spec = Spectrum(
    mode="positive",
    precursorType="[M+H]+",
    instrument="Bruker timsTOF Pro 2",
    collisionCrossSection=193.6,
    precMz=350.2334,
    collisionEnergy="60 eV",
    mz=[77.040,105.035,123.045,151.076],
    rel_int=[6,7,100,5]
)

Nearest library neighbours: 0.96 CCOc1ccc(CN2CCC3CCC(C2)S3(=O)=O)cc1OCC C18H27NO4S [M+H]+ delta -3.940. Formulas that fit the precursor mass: C21H27N5 (-1.5 ppm), C20H31NO4 (+2.3 ppm), C18H36FNS2 (-3.4 ppm), C13H28FN7O3 (+6.8 ppm); 17 CHNOPSFCl formulas within 10 ppm. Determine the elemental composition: C20H31NO4. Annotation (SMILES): CCCOc1ccc(CN2CCOC3(CCOCC3)C2)cc1OCC.
